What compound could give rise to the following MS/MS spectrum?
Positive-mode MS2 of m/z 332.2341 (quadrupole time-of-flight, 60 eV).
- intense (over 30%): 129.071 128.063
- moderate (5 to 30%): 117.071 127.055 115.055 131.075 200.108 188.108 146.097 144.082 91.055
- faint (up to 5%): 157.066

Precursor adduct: [M+H]+. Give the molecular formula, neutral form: C19H29N3O2. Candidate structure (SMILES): N1CCc2c(cccc2CC(=O)NCCN2CC(C)OCC2C)C1.
